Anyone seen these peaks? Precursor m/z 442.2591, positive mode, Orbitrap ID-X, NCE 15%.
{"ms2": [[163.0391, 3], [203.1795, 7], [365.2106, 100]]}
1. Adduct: [M+NH4]+
2. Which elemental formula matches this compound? C26H32O5
3. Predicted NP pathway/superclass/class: Shikimates and Phenylpropanoids > Coumarins
4. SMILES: C=C1CCC2C(C)(C)C(OC(C)=O)CCC2(C)C1COc1ccc2ccc(=O)oc2c1
5. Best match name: Coumarin, 7-((decahydro-6-hydroxy-5,5,8a-trimethyl-2-methylene-1-naphthyl)methoxy)-, acetate
6. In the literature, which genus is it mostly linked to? Ferula
